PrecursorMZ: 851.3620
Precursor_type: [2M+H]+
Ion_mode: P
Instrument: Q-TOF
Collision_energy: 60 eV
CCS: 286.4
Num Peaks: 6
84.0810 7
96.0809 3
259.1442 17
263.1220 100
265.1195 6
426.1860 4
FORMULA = C23H27N3O3S
SMILES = CSc1cccc(NC(=O)CN2CCCCC2C(=O)Nc2ccc3c(c2)CCO3)c1
NAME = N-(2,3-dihydro-1-benzofuran-5-yl)-1-({[3-(methylsulfanyl)phenyl]carbamoyl}methyl)piperidine-2-carboxamide
